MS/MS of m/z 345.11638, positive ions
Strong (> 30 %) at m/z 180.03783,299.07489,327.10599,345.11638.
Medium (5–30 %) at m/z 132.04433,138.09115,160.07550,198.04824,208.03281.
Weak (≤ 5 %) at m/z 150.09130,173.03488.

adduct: [M+H]+
formula: C14H15F3N4O3
smiles: CCOc1ccccc1NC(=O)Cn1nc(C(F)(F)F)n(C)c1=O
instrument: Orbitrap ID-X
collision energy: NCE 20
